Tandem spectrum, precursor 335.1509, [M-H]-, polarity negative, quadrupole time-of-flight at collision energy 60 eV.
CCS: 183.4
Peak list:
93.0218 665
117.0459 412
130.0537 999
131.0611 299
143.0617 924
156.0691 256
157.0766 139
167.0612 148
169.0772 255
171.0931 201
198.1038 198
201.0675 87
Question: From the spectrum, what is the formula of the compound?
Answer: C19H20N4O2
Question: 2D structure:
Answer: COc1ccc(C(=O)N2CCCC(c3nc4ccccc4[nH]3)C2)cn1
